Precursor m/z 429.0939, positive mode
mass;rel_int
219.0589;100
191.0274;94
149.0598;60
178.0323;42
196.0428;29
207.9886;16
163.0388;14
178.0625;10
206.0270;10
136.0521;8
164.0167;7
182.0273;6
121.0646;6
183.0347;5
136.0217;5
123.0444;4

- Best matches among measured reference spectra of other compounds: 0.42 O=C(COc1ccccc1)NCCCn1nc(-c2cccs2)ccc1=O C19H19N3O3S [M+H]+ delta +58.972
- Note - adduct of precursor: [M+H]+
- Empirical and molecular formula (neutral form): C21H20N2O4S2
- Any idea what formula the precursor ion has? C21H21N2O4S2+
- Identify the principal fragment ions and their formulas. 219.0589 C11H11N2OS+, 191.0274 C9H7N2OS+, 149.0598 C9H9O2+
- What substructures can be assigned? ketone, thioether, benzene ring, thiophene, pyrimidine
- SMILES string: C(Sc1nc2sc3c(c2c(=O)n1CC)CCC3)C(=O)c1ccc2c(c1)OCCO2
- Which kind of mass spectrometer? Orbitrap ID-X
- CE: NCE 60
